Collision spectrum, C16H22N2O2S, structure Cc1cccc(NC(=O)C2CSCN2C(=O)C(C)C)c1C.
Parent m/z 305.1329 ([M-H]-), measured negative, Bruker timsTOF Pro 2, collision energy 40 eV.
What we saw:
68.0134;3,
84.9750;42,
85.0656;12,
103.0221;4,
112.0763;43,
120.0812;82,
126.0554;11,
130.0332;8,
138.0558;3,
171.0924;5,
172.1132;3,
175.0871;2,
189.1032;100,
190.1243;10,
206.0639;32
CCS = 184.8
